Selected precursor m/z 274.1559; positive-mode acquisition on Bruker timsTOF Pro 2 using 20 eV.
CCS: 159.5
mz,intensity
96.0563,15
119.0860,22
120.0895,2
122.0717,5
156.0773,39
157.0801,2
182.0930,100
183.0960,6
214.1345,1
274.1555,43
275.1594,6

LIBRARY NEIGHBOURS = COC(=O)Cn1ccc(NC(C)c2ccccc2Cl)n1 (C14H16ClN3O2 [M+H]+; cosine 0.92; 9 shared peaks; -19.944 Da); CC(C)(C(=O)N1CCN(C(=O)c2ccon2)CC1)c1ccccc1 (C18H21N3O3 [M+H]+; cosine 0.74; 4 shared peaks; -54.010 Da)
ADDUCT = [M+H]+
NEUTRAL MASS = 273.1477
FORMULA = C15H19N3O2
SMILES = COC(=O)Cn1ccc(NC(C)c2ccccc2C)n1
